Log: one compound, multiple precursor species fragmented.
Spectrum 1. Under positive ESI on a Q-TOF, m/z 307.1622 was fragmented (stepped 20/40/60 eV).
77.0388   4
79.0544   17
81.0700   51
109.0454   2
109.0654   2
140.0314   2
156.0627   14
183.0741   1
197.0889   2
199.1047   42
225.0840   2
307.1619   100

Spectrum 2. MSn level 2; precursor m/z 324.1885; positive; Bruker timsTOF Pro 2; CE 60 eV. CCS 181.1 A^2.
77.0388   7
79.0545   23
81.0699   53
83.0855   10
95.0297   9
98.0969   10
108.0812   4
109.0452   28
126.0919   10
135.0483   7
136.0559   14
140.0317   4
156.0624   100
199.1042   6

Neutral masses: 323.1815 from 307.1622 as [M+H-NH3]+; 323.1812 from 324.1885 as [M+H]+.
formula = C17H23F2N3O
fragments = from the [M+H]+ precursor, 156.0624 C8H8F2N+, 136.0559 C8H7FN+, 109.0452 C7H6F+, 81.0699 C6H9+, 79.0545 C6H7+
smiles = NC1CCCC(C(=O)N2CCN(c3cc(F)ccc3F)CC2)C1
